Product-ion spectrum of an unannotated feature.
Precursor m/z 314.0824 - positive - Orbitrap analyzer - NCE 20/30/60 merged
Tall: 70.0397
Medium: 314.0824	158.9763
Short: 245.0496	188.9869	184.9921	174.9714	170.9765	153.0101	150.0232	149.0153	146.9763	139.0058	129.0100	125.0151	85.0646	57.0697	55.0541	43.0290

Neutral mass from [M+H]+: 314.0824 - 1.0073 = 313.0751 Da.
Against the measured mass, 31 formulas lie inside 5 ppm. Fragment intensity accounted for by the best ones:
C8H14F2N5O4P -0.1 ppm, 99%
C14H17Cl2N3O +0.8 ppm, 100%
C13H17ClN3O2P +1.4 ppm, 100%
C11H16N5O2PS -3.5 ppm, 98%
Equal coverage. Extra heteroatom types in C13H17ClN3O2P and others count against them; C14H17Cl2N3O stands (+0.8 ppm, RDBE 7).
Product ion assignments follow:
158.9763 C7H5Cl2+, loss of C7H13N3O
125.0151 C7H6Cl+, loss of C7H12ClN3O; chlorobenzyl
70.0397 C2H4N3+, loss of C12H14Cl2O
Bond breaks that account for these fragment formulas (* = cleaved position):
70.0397 *n1cncn1
The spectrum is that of Hexaconazole, C14H17Cl2N3O, SMILES CCCCC(O)(Cn1cncn1)c1ccc(Cl)cc1Cl.
Chemotaxonomic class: Benzenoids > Benzene and substituted derivatives > Halobenzenes
